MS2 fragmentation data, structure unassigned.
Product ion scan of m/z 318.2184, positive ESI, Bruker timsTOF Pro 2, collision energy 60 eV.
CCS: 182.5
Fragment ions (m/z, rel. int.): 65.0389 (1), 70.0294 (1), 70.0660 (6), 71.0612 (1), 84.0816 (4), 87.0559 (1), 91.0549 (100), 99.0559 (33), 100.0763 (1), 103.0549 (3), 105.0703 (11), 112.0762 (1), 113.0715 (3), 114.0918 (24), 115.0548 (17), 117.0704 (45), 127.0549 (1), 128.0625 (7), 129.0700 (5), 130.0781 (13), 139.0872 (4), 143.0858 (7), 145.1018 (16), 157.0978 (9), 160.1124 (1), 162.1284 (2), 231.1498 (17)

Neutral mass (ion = [M+H]+): 318.2184 - 1.0073 = 317.2111 Da.
Within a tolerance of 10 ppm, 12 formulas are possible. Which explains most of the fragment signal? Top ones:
C18H27N3O2 +2.5 ppm, 96%
C11H24FN9O +7.4 ppm, 65%
C13H25F2N7 -8.9 ppm, 43%
Alternative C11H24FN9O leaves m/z 157.0978 unexplained; C18H27N3O2 annotates it as C7H13N2O2+.
Formula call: C18H27N3O2 | +2.5 ppm | RDBE 7
Subformula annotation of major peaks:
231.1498 C14H19N2O+, loss of morpholine (C4H9NO)
117.0704 C9H9+, loss of C9H19N3O2
114.0918 C6H12NO+, loss of C12H16N2O
99.0559 C4H7N2O+, loss of C14H21NO
91.0549 C7H7+, loss of C11H21N3O2; benzyl/tropylium
Hence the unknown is O=C(NCCN1CCOCC1)N1CCC(Cc2ccccc2)C1, corresponding to C18H27N3O2.
Record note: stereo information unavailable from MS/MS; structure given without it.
